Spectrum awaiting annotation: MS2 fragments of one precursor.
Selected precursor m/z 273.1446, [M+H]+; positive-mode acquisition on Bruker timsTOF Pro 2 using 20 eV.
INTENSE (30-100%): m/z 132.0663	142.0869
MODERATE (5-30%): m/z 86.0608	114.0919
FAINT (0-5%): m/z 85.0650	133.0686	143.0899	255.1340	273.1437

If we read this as [M+H]+, the neutral should be 273.1446 - 1.0073 = 272.1373 Da.
Note: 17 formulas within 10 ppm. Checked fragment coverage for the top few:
C12H20N2O5 +0.4 ppm, 97%
C13H16N6O -4.5 ppm, 45%
C10H17FN6O2 -8.7 ppm, 96%
C10H19F3N2O3 +9.4 ppm, 69%
Equal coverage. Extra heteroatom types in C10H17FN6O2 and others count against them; C12H20N2O5 stands (+0.4 ppm, RDBE 4).
Going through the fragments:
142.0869 C7H12NO2+, loss of C5H9NO3
132.0663 C5H10NO3+, loss of C7H11NO2
114.0919 C6H12NO+, loss of C6H9NO4
86.0608 C4H8NO+, loss of C8H13NO4
Fragment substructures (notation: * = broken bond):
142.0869 *C(=O)CNC(=O)C(C)(C)C
132.0663 *N1CCOC(C(=O)O)C1
114.0919 *CNC(=O)C(C)(C)C
The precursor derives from 4-[2-(2,2-dimethylpropanamido)acetyl]morpholine-2-carboxylic acid (C12H20N2O5), SMILES C(=O)(NCC(=O)N1CCOC(C(=O)O)C1)C(C)(C)C.
